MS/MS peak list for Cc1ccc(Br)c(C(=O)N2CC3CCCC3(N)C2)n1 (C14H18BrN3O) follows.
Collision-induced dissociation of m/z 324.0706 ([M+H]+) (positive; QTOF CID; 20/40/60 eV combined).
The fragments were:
(324.0719,100) C14H19BrN3O+
(169.9607,61) C6H5BrN+
(110.0975,26) C7H12N+
(197.9556,20) C7H5BrNO+
(307.0469,18) C14H16BrN2O+
(306.0610,11) C14H17BrN3+
(214.9821,9) C7H8BrN2O+
(91.0425,8) C6H5N+
(142.9499,8)
(81.0711,6) C6H9+
(90.0350,6) C6H4N+
(93.0710,6) C7H9+
(91.0552,3) C7H7+
(77.0398,3) C6H5+
